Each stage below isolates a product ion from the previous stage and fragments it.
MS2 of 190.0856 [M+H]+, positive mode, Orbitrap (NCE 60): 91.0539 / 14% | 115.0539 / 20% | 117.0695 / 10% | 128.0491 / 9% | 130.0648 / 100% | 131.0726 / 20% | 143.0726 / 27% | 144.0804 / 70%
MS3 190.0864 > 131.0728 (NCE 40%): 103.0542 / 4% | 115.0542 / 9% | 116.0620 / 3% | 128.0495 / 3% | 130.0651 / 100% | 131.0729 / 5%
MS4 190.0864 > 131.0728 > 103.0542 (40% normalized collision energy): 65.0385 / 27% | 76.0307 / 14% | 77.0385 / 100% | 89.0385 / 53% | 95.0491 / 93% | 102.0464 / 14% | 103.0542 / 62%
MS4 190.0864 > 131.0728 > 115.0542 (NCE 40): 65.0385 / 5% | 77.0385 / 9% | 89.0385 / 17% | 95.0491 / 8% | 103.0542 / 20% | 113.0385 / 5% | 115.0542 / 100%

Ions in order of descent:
C11H12NO2+ -(C2H3O2)-> C9H9N+ -(CH2N)-> C8H7+
C11H12NO2+ -(C2H3O2)-> C9H9N+ -(H2N)-> C9H7+
Question: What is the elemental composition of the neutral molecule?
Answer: C11H11NO2
Question: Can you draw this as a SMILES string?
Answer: Cc1cc2ccccc2n1CC(=O)O
